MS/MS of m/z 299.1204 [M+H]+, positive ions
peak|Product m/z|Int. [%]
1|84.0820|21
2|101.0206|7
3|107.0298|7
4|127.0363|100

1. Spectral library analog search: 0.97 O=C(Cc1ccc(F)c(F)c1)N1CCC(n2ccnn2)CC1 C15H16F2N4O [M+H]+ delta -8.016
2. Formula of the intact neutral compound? C14H16F2N2O3
3. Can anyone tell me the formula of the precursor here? C14H17F2N2O3+
4. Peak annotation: 127.0363 C7H5F2+; 101.0206 C5H3F2+; 84.0820 C5H10N+
5. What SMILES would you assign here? c12cc(F)cc(F)c1C(NC(=O)N1CCCC(O)C1)CO2
6. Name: N-(4,6-difluoro-2,3-dihydro-1-benzofuran-3-yl)-3-hydroxypiperidine-1-carboxamide
7. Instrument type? Bruker timsTOF Pro 2
8. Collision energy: 60 eV
9. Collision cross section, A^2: 163.0
